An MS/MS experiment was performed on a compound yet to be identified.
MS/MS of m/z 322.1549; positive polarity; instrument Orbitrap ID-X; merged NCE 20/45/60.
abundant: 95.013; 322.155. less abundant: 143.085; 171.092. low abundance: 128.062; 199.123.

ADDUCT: [M+H]+
NEUTRAL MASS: 321.1477
PRECURSOR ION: C19H20N3O2+
FRAGMENTS: 199.123 C13H15N2+, 171.092 C11H11N2+, 95.013 C5H3O2+
FORMULA: C19H19N3O2
RDBE: 12
SMILES: Cc1cccc(-c2cc3n(n2)CCCN(C(=O)c2ccoc2)C3)c1
